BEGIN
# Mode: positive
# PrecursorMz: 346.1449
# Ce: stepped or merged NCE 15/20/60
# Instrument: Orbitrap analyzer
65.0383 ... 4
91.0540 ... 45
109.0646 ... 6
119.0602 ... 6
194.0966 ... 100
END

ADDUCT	[M+H]+
NEUTRAL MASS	345.1365
PRECURSOR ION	C22H20NO3+
FRAGMENTS	194.0966 C14H12N+, 109.0646 C7H9O+, 91.0540 C7H7+, 65.0383 C5H5+
FORMULA	C22H19NO3
RDBE	14
GROUPS	ester, methoxy, benzene ring
SMILES	COC(=O)c1ccccc1OC(=Nc1ccc(C)cc1)c1ccccc1
